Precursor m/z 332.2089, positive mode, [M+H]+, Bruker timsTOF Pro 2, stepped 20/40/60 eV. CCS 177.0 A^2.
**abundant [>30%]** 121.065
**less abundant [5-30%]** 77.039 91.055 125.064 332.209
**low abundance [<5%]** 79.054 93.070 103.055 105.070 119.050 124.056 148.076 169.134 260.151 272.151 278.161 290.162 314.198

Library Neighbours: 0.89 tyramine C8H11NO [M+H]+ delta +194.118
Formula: C17H25N5O2
Diagnostic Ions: 91.055 = benzyl/tropylium; 77.039 = phenyl
Smiles: C1(CC)CN(c2nnnn2Cc2cccc(CO)c2)CC(CC)O1
